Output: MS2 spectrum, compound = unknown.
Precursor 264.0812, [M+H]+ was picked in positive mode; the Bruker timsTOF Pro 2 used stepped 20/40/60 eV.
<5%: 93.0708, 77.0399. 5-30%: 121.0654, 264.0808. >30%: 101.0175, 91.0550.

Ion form [M+H]+; neutral M computed as 264.0812 - 1.0073 = 263.0739.
Mass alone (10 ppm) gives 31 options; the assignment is C12H13N3O2S, error +4.1 ppm, RDBE 8.
Interpretation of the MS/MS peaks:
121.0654 C8H9O+, loss of C4H5N3OS
101.0175 C3H5N2S+, loss of C9H9NO2
91.0550 C7H7+, loss of C5H7N3O2S; benzyl/tropylium
What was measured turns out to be COc1ccccc1CNC(=O)c1snnc1C, i.e. C12H13N3O2S.
